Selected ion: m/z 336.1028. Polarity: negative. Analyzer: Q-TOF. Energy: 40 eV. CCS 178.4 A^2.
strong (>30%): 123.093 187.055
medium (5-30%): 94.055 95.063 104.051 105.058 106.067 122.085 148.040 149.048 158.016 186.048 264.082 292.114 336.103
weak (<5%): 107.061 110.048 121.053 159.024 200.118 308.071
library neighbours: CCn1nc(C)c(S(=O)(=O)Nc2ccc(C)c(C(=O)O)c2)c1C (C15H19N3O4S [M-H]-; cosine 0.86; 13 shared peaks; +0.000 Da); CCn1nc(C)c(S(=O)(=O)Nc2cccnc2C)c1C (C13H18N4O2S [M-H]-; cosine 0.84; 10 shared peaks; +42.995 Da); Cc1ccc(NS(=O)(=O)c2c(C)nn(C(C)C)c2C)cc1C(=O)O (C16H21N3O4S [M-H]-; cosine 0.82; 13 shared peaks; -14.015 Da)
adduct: [M-H]-
candidate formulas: C11H22ClF2NO6 (-0.9 ppm), C15H19N3O4S (+1.3 ppm), C16H20FN3S2 (+5.4 ppm), C9H21F2N3O6S (-5.4 ppm), C12H20ClF4NO3 (+9.8 ppm); 67 CHNOPSFCl formulas within 10 ppm
formula: C15H19N3O4S
fragments: 292.114 C14H18N3O2S-; 187.055 C7H11N2O2S-; 158.016 C5H6N2O2S-; 149.048 C8H7NO2-; 123.093 C7H11N2-
groups: carboxylic acid, aniline nitrogen, sulfonamide, benzene ring, pyrazole
smiles: N(c1ccc(C(=O)O)cc1C)S(=O)(=O)c1c(C)nn(CC)c1C
